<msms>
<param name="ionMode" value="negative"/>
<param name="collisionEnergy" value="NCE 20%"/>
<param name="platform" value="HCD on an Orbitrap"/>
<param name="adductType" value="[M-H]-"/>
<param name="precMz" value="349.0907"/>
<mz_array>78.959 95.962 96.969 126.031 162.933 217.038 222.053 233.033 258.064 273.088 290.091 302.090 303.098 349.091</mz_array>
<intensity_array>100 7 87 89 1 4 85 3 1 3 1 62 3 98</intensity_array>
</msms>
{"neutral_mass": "350.0991", "formula": "C11H19N4O7P", "smiles": "Cc1ncc([N+](=O)[O-])n1CC(CN1CCOCC1)OP(=O)(O)O", "name": "Dextrorotation nimorazole phosphate ester"}
